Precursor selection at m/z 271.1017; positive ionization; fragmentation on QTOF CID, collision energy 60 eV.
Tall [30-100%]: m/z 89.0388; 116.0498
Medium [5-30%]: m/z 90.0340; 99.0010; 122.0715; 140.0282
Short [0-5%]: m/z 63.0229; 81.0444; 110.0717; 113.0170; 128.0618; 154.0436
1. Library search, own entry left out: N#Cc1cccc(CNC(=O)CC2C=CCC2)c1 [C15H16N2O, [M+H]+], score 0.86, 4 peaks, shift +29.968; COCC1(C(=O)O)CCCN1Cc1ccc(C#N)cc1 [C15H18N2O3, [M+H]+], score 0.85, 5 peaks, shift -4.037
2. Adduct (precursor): [M+H]+
3. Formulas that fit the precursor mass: C14H14N4S (+1.9 ppm), C13H16ClFN2O (+3.3 ppm), C11H20F2OS2 (+7.6 ppm), C6H13ClF2N8 (+9.1 ppm); 26 CHNOPSFCl formulas within 10 ppm
4. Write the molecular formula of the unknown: C14H14N4S
5. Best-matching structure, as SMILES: C=CCn1c(C)nnc1SCc1cccc(C#N)c1
